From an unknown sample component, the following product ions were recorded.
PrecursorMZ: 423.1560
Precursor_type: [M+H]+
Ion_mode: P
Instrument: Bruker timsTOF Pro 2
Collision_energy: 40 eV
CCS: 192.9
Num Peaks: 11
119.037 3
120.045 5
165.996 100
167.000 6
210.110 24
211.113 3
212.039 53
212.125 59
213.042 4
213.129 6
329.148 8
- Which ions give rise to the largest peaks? 212.125 C12H16F2N+, 212.039 C9H10NO3S+, 210.110 C12H14F2N+
- Mass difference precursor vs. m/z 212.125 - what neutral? C9H9NO3S
- Which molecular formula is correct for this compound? C21H24F2N2O3S
- RDBE: 10
- Structural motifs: amide, aniline nitrogen, sulfonamide, benzene ring, piperidine, aryl fluoride
- SMILES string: CCS(=O)(=O)Nc1ccccc1C(=O)N1CCC(Cc2ccc(F)c(F)c2)CC1
